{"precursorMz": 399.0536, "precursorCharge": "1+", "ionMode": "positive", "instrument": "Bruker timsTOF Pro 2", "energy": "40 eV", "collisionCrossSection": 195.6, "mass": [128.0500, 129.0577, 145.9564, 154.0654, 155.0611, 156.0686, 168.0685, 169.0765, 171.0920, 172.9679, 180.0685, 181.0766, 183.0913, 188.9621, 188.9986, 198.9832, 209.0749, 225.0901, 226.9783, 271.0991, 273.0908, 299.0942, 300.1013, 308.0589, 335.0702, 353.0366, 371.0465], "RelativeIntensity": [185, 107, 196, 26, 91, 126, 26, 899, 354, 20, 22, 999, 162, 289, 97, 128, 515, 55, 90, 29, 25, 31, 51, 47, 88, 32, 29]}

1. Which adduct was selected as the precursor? [M+H]+
2. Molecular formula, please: C18H12Cl2N6O
3. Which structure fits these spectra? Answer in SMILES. Cc1c(C(=O)Nc2cc(Cl)c(Cl)cn2)nnn1-c1cccc2cccnc12
